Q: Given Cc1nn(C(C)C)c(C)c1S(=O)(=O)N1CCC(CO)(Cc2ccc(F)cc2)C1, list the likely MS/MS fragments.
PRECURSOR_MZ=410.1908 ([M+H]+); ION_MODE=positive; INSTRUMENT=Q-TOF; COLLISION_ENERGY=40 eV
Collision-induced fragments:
82.066  3 = C5H8N+, 97.077  10 = C5H9N2+, 109.045  34 = C7H6F+, 111.056  2, 147.061  5 = C10H8F+, 159.023  100, 163.093  3 = C11H12F+, 175.092  3 = C12H12F+, 178.103  2 = C11H13FN+, 190.103  6 = C12H13FN+, 191.111  6, 192.119  58 = C12H15FN+, 201.070  20, 208.114  9 = C12H15FNO+, 210.129  30 = C12H17FNO+, 350.134  3 = C17H21FN3O2S+, 368.144  9 = C17H23FN3O3S+, 410.191  8 = C20H29FN3O3S+
